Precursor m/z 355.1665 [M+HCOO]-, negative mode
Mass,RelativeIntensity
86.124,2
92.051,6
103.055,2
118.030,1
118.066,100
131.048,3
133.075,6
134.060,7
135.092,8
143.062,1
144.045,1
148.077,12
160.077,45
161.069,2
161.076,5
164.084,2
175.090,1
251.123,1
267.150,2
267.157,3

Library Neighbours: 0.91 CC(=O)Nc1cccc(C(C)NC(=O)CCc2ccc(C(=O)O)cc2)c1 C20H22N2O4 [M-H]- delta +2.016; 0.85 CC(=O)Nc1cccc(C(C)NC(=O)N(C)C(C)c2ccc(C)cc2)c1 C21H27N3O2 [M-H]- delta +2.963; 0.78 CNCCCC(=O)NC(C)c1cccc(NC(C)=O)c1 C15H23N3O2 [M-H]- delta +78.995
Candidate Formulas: C10H24FN6O2P (+0.2 ppm), C19H22N2O2 (+0.5 ppm), C14H22F4N2O (+4.7 ppm), C15H28ClFO3 (-9.0 ppm), C11H23FN4O5 (+9.8 ppm); 27 CHNOPSFCl formulas within 10 ppm
Formula: C19H22N2O2
Smiles: CC(=O)Nc1cccc(C(C)NC(=O)CCc2ccccc2)c1
Instrument: Bruker timsTOF Pro 2
Collision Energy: 60 eV
Ccs: 187.3
